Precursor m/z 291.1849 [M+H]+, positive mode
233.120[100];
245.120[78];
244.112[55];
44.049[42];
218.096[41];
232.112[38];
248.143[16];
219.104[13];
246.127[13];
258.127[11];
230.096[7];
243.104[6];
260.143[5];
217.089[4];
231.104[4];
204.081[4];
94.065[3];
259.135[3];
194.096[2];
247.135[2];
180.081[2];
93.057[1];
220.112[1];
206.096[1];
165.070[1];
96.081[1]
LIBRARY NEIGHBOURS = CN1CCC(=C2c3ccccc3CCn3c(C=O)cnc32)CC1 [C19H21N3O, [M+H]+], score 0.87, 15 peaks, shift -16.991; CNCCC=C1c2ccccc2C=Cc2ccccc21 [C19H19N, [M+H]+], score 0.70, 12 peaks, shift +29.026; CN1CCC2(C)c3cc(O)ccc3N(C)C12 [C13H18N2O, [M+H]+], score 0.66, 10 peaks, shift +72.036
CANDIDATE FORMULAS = C10H20F2N8 (-0.9 ppm), C12H23F5N2 (-1.8 ppm), C20H22N2 (-2.3 ppm); 5 CHNOPSFCl formulas within 5 ppm
FORMULA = C20H22N2
FRAGMENTS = 245.120 C18H15N+; 244.112 C18H14N+; 233.120 C17H15N+; 218.096 C16H12N+; 44.049 C2H6N+
SMILES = CN1CCC(=C2c3ccccc3CCc3cccnc32)CC1
NAME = Azatadine
INSTRUMENT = Orbitrap ID-X
COLLISION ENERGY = 60% (normalized)
